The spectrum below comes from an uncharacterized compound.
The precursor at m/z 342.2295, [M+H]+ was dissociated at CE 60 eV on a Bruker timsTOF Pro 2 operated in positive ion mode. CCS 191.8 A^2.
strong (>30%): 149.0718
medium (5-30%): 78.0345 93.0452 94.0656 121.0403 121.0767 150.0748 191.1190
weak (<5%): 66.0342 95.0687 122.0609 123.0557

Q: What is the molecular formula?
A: C19H27N5O
Q: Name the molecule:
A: N-ethyl-N-(propan-2-yl)-5-{2-[(1H-pyrazol-1-yl)methyl]pyrrolidine-1-carbonyl}pyridin-2-amine
Q: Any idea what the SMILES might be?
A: CCN(c1ccc(C(=O)N2CCCC2Cn2cccn2)cn1)C(C)C
